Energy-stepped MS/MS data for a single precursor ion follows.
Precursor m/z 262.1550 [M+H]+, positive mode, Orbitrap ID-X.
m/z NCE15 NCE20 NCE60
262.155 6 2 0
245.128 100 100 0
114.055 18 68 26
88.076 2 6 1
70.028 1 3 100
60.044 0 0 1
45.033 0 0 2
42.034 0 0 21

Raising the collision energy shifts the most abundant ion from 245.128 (C14H17N2O2+) to 70.028 (C3H4NO+).
Dominant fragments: 245.128 C14H17N2O2+; 114.055 C5H8NO2+; 70.028 C3H4NO+; 42.034 C2H4N+. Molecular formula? C14H19N3O2. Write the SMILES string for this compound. NC1c2ccccc2CC1NC(=O)N1CCOCC1.
